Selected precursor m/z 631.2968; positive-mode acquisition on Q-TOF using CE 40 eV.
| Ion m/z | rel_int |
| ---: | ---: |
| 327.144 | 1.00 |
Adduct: [2M+Na]+
Formula: C15H20N4O3
Fragments: 327.144 C15H20N4NaO3+
